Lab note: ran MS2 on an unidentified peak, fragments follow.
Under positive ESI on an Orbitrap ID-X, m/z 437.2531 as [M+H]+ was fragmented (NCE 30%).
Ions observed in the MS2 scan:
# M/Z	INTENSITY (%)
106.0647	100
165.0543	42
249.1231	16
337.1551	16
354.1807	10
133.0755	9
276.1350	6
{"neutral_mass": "436.2474", "precursor_ion": "C25H33N4O3+", "fragments": "249.1231 C13H17N2O3+, 165.0543 C9H9O3+, 133.0755 C8H9N2+, 106.0647 C7H8N+", "formula": "C25H32N4O3", "rdbe": "12", "groups": "amide, methoxy, secondary amine, benzene ring, pyrrolidine", "smiles": "c12ccccc1N=C(NC(C)(C)C)C1(CCN(C(=O)c3cccc(OC)c3OC)C1)NC2"}
